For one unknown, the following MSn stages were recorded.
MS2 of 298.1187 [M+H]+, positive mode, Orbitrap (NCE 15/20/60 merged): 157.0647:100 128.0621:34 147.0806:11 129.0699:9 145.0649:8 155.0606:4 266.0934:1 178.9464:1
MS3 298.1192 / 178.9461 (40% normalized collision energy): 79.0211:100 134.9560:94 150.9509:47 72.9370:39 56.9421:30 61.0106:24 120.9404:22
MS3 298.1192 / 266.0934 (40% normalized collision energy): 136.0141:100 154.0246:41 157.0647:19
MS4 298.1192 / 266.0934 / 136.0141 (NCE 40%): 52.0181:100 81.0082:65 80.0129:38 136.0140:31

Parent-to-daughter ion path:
C16H16N3O3+, minus CH4O gives C15H12N3O2+, minus C10H10 gives C5H2N3O2+
Formula: C16H15N3O3
Smiles: COC(=O)c1[nH]ncc1NC(=O)c1ccc2c(c1)CCC=C2
